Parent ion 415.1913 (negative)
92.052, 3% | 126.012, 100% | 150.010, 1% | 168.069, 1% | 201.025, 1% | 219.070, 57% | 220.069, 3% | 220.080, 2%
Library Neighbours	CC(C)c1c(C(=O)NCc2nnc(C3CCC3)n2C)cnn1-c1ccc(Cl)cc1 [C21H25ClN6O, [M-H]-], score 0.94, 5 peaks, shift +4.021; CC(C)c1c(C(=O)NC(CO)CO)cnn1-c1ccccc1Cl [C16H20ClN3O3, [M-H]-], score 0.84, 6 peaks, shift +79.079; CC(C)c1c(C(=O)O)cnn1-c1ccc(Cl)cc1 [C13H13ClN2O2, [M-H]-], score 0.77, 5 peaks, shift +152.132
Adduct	[M-H]-
Candidate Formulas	C22H29ClN4O2 (+1.6 ppm), C17H37O7PS (-2.8 ppm), C18H37ClO6S (-3.3 ppm); 115 CHNOPSFCl formulas within 10 ppm
Formula	C22H29ClN4O2
Precursor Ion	C22H28ClN4O2-
Fragments	219.070 C12H12ClN2-
Rdbe	10
Smiles	CC(C)C(=O)N1CCC(NC(=O)c2cnn(-c3cccc(Cl)c3)c2C(C)C)CC1
Instrument	Bruker timsTOF Pro 2
Collision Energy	40 eV
Ccs	215.2
